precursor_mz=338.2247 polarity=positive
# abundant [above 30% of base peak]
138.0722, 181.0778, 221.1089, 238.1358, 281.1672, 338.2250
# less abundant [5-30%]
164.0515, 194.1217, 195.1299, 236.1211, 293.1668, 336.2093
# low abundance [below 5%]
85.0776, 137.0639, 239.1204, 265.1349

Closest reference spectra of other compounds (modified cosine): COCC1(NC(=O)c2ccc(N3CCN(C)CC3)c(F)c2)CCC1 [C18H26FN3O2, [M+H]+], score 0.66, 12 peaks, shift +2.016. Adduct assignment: [M+H]+. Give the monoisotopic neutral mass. 337.2166. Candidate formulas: C15H29F2N3O3 (-0.8 ppm), C18H28FN3O2 (+2.6 ppm), C10H27N9O4 (-3.5 ppm); 19 CHNOPSFCl formulas within 10 ppm. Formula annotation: C18H28FN3O2. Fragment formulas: 293.1668 C16H22FN2O2+, 281.1672 C15H22FN2O2+, 238.1358 C12H17FN3O+, 221.1089 C12H14FN2O+, 195.1299 C11H16FN2+, 181.0778 C9H10FN2O+, 164.0515 C9H7FNO+, 138.0722 C8H9FN+. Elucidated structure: c1(N2CCN(C)CC2)ccc(C(=O)NC(C)(CO)C(C)C)cc1F. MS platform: Bruker timsTOF Pro 2. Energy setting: 40 eV. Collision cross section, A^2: 197.7.
